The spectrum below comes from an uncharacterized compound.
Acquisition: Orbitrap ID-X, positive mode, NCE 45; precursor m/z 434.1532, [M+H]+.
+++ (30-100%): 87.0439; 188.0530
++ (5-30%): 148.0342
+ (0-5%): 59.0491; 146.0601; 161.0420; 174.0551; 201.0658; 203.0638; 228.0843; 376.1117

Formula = C24H23N3O3S
Groups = benzene ring, thiazole
Smiles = Cc1ccc(-c2csc(Cn3nc(CC4OCCCO4)c4ccccc4c3=O)n2)cc1
Name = PHT-7.3
